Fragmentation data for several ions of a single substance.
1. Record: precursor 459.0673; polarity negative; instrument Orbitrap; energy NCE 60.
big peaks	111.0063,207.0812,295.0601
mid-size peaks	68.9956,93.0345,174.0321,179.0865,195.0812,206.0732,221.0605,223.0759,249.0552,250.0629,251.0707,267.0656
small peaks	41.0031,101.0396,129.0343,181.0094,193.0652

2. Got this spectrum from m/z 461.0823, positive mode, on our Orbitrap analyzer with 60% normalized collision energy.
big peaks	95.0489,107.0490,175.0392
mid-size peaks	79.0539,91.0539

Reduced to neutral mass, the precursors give 460.0746 from 459.0673 as [M-H]-; 460.0750 from 461.0823 as [M+H]+.
- State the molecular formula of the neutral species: C21H14F6O5
- Interpreted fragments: from the [M+H]+ precursor, 175.0392 C10H7O3+, 107.0490 C7H7O+, 95.0489 C6H7O+, 91.0539 C7H7+, 79.0539 C6H7+
- Ontology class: Hydroxycoumarins
- What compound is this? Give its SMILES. O=C(OC(C)(C(F)(F)F)C(F)(F)F)c1ccc(Cc2c(O)c3ccccc3oc2=O)cc1
- Molecule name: Tecarfarin
